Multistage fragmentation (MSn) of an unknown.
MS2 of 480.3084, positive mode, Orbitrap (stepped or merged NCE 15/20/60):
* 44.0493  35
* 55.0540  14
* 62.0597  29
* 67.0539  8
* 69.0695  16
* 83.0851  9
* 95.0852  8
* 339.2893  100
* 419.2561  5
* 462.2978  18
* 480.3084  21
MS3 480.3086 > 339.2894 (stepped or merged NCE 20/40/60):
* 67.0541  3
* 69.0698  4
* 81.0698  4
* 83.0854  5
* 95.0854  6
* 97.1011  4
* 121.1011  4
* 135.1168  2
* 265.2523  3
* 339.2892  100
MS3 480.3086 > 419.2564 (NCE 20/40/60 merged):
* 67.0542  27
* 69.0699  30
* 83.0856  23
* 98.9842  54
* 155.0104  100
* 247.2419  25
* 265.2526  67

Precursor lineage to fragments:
C23H47NO7P+ -(C2H8NO4P)-> C21H39O3+
C23H47NO7P+ -(C2H7NO)-> C21H40O6P+
1. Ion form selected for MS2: [M+H]+
2. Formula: C23H46NO7P
3. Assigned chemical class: Lipids and lipid-like molecules > Glycerophospholipids
4. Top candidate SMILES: CCCCCCCCC=CCCCCCCCC(=O)OCC(O)COP(=O)(O)OCCN
5. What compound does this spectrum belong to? LPE 18:1
